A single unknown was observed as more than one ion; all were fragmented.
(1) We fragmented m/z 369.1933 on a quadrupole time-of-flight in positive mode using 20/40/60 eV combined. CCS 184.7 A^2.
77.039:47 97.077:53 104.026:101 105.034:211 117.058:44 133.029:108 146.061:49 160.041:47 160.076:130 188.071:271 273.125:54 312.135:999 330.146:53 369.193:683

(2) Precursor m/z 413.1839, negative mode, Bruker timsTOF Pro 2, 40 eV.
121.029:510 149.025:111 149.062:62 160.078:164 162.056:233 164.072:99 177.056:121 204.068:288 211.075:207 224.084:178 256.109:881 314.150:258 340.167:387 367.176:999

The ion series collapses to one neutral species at 368.1860 from 369.1933 as [M+H]+, 368.1857 from 413.1839 as [M+HCOO]-.
Give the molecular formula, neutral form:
C20H24N4O3
Can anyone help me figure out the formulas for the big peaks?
from the [M+H]+ precursor, 312.135 C17H18N3O3+, 188.071 C11H10NO2+, 160.076 C10H10NO+, 133.029 C8H5O2+, 105.034 C7H5O+
Structure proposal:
CCn1cc(C2CN(C(=O)c3ccc(C(=O)NC4CC4)cc3)CCO2)cn1
What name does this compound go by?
N-cyclopropyl-4-[2-(1-ethyl-1H-pyrazol-4-yl)morpholine-4-carbonyl]benzamide
